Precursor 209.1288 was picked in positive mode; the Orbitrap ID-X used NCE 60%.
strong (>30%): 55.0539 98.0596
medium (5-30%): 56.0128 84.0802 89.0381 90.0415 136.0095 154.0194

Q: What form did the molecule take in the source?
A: [M+H-H2O]+
Q: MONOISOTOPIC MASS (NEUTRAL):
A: 226.1317
Q: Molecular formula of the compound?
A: C11H18N2O3
Q: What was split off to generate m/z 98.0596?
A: C6H9NO
Q: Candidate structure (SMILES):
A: O=C(O)C1CCCN(C(=O)N2CCCC2)C1
Q: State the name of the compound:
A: 1-(pyrrolidine-1-carbonyl)piperidine-3-carboxylic acid
